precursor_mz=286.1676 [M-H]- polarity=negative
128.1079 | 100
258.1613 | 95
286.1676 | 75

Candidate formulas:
C7H23ClFN9 (-0.1 ppm), C15H21N5O (+0.9 ppm), C15H29NS2 (+2.6 ppm), C12H22FN5O2 (-3.1 ppm), C13H26N3O2P (-4.8 ppm)
Formula:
C15H21N5O
Which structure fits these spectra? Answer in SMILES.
CCCC(C)CC(=O)NCc1ccc(-c2nn[nH]n2)cc1
MS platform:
Orbitrap ID-X
CE:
20% (normalized)
